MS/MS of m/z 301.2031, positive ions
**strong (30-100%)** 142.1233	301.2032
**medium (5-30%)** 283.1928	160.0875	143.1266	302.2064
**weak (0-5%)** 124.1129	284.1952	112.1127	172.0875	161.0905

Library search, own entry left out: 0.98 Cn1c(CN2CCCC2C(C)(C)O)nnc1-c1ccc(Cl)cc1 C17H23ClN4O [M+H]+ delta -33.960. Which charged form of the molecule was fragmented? [M+H]+. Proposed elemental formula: C17H24N4O. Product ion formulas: 283.1928 C17H23N4+; 160.0875 C9H10N3+; 142.1233 C8H16NO+. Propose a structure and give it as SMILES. Cn1c(CN2CCCC2C(C)(C)O)nnc1-c1ccccc1. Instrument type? Bruker timsTOF Pro 2. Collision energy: 20 eV. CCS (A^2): 174.3.
